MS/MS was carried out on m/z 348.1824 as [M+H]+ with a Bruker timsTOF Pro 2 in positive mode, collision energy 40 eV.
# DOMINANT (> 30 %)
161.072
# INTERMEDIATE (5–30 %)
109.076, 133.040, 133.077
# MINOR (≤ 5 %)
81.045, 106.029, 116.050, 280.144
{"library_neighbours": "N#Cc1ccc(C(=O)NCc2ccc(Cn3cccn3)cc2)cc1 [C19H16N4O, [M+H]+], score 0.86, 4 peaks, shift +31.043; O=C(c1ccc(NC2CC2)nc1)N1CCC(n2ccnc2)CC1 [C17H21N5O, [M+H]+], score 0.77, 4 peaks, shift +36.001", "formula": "C20H21N5O", "groups": "amide; benzene ring; pyridine; pyrazole", "name": "3-(2,3-dihydro-1H-indole-1-carbonyl)-N-[3-(1H-pyrazol-1-yl)propyl]pyridin-2-amine", "smiles": "n1(CCCNc2ncccc2C(=O)N2CCc3ccccc32)cccn1"}
